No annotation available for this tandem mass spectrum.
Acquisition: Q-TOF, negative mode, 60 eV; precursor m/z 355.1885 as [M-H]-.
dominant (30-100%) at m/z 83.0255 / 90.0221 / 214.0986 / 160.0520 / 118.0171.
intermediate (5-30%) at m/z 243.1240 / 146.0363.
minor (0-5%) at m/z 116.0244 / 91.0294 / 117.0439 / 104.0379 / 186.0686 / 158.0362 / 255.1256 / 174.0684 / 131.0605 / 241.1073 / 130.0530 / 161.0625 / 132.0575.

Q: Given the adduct [M-H]-, what is the neutral mass? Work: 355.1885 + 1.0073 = 356.1958 Da.
Mass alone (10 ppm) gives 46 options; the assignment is C18H24N6O2, error -0.8 ppm, RDBE 10.
MS2 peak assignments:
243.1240 C13H15N4O-, loss of C5H8N2O
214.0986 C12H12N3O-, loss of C6H11N3O
160.0520 C8H6N3O-, loss of C10H17N3O
90.0221 C5H2N2-, loss of C13H21N4O2
83.0255 C3H3N2O-, loss of C15H20N4O
Formula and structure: C18H24N6O2; O=C(c1c[nH]c(C#N)c1)N1CCCC(N(CC)Cc2noc(C)n2)CC1
